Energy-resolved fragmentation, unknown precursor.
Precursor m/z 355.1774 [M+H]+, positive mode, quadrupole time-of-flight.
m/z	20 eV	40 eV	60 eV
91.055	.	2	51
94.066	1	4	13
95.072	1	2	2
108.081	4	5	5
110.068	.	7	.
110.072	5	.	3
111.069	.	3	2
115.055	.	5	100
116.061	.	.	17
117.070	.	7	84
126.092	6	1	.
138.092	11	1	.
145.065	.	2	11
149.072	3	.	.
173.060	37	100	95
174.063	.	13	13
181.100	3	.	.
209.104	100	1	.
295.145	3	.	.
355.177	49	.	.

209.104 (C9H13N4O2+) rules the low-energy spectrum, and 115.055 (C9H7+) rules the high-energy one.
What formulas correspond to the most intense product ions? 209.104 C9H13N4O2+, 173.060 C11H9O2+, 145.065 C10H9O+, 117.070 C9H9+, 115.055 C9H7+, 94.066 C6H8N+
Composition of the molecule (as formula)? C19H22N4O3
Any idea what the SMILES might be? COC1CN(C(=O)c2oc3c(C)cccc3c2C)CC1c1cn(C)nn1
